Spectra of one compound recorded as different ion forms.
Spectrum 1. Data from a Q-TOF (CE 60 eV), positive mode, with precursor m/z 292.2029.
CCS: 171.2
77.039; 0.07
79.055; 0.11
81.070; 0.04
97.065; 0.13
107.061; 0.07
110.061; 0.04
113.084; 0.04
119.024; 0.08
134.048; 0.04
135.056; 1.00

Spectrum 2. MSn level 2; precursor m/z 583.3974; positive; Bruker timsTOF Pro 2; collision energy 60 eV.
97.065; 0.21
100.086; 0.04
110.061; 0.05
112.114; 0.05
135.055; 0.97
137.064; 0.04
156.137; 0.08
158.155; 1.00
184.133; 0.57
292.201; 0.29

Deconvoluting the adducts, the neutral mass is 291.1956 from 292.2029 as [M+H]+; 291.1951 from 583.3974 as [2M+H]+.
- Determine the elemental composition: C16H25N3O2
- Which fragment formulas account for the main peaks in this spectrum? from the [M+H]+ precursor, 135.056 C7H7N2O+; 119.024 C6H3N2O+; 107.061 C6H7N2+; 97.065 C6H9O+; 79.055 C6H7+
- Which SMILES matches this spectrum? C(=O)(Nc1ccncc1C)N(CCC)CC1CCCCO1
